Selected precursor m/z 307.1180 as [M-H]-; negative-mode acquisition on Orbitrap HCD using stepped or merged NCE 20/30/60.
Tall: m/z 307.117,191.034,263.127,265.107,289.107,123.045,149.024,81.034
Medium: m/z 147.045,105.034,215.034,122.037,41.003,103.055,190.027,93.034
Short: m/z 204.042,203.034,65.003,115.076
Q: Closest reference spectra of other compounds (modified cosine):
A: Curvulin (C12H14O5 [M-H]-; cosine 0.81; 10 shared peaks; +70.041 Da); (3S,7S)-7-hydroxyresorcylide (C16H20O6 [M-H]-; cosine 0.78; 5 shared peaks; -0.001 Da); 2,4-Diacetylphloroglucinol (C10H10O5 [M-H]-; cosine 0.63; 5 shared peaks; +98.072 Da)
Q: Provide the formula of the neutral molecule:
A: C16H20O6
Q: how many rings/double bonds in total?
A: 7
Q: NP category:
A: Polyketides / Macrolides
Q: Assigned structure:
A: CC1CCCC(O)CC(=O)c2c(O)cc(O)cc2CC(=O)O1
